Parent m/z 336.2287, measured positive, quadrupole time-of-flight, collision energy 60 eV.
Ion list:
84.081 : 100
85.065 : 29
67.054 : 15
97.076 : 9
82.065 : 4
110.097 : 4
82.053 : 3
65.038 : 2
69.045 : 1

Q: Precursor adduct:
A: [M+H]+
Q: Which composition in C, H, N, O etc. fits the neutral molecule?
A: C18H29N3O3
Q: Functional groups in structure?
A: amide; piperidine; imidazole
Q: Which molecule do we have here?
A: 1-[3-(2-ethyl-1H-imidazol-1-yl)piperidin-1-yl]-2-[(oxolan-2-yl)methoxy]propan-1-one
Q: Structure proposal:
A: CCc1nccn1C1CCCN(C(=O)C(C)OCC2CCCO2)C1
